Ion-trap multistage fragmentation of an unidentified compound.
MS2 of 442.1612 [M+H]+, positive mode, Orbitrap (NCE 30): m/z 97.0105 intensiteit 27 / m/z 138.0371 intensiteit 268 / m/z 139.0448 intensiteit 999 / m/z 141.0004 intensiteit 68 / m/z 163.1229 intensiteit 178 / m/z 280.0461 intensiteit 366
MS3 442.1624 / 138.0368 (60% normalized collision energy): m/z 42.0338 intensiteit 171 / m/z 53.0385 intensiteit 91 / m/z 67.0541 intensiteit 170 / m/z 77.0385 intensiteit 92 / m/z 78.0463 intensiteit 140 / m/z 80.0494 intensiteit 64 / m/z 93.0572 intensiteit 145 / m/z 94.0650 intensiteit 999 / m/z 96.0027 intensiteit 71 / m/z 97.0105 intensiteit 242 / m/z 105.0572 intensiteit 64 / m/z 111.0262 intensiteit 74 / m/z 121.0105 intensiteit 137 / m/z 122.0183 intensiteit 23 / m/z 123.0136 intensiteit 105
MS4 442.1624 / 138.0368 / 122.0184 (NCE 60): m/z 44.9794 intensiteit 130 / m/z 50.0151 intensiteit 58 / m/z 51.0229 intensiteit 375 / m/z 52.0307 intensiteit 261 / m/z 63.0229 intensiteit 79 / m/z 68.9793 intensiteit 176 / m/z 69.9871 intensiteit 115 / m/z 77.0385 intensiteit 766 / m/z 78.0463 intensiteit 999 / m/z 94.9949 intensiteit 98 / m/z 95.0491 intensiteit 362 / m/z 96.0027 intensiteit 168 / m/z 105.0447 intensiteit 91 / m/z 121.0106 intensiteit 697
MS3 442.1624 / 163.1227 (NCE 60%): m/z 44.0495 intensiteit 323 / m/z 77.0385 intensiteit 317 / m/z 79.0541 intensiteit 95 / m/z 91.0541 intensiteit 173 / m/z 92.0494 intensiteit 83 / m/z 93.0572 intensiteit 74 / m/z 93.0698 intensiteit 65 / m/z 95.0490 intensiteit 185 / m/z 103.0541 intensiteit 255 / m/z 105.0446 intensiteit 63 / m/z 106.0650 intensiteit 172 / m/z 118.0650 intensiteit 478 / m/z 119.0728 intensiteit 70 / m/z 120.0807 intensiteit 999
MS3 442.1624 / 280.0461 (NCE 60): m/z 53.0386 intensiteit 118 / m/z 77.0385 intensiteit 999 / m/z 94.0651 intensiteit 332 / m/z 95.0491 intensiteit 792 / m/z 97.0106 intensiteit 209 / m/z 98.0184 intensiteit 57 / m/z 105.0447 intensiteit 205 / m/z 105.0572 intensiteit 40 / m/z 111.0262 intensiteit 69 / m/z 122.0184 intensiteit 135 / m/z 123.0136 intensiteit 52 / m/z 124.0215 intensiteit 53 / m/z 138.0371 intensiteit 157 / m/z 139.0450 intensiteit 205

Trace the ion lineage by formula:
C23H28N3O2S2+, minus C16H20N2O2S gives C7H8NS+, minus H2N gives C7H6S+
C23H28N3O2S2+, minus C13H13NO2S2 gives C10H15N2+
C23H28N3O2S2+, minus C10H14N2 gives C13H14NO2S2+
{"formula": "C23H27N3O2S2", "smiles": "C1CN(C(c2cccs2)C(C)NS(=O)(=O)c2ccccc2)CCN1c1ccccc1"}
